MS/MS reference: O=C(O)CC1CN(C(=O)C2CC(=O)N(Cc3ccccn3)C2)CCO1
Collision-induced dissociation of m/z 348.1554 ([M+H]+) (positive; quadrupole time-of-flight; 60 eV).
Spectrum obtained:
# 30-100%
92.050 [C6H6N+] / 93.057 [C6H7N+] / 121.077 [C7H9N2+]
# 0-5%
65.039 [C5H5+]
